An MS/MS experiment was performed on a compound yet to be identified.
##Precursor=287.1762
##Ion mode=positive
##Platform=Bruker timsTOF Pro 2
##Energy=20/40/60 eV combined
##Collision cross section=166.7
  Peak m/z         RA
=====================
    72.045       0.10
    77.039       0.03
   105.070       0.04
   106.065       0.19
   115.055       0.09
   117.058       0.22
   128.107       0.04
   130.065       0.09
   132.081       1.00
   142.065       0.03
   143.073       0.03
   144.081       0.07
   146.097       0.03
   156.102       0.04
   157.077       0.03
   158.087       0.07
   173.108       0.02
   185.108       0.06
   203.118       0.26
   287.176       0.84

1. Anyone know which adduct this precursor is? [M+H]+
2. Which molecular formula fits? C17H22N2O2
3. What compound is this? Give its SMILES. O=C1Nc2ccccc2CCC1N1CCOCC2(CC2)C1
